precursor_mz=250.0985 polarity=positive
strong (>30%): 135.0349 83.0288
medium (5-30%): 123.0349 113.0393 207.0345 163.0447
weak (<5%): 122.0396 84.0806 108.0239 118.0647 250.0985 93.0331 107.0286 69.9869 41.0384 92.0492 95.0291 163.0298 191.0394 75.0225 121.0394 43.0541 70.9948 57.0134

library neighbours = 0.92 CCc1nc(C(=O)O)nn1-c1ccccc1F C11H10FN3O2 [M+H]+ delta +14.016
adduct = [M+H]+
formula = C12H12FN3O2
precursor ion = C12H13FN3O2+
smiles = CC(C)c1nc(C(=O)O)nn1-c1ccccc1F
instrument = Orbitrap ID-X
collision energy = NCE 60
